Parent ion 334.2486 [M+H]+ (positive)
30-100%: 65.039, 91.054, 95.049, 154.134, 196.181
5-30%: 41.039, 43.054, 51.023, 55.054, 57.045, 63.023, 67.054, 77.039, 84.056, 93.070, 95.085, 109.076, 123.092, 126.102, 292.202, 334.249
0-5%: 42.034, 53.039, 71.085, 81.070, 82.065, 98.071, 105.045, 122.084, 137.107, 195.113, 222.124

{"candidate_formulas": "C19H31N3O2 (-0.9 ppm), C12H28FN9O (+3.7 ppm), C16H32FN3O3 (-4.3 ppm); 5 CHNOPSFCl formulas within 5 ppm", "formula": "C19H31N3O2", "precursor_ion": "C19H32N3O2+", "fragments": "196.181 C11H22N3+; 154.134 C8H16N3+; 91.054 C7H7+", "smiles": "CC(C)CCn1ncc(NC(=O)C2CC23CCOCC3)c1C(C)C", "instrument": "Orbitrap ID-X, MSn scans merged into one pseudo-MS2", "collision_energy": "merged NCE 20/30/40/45/60"}
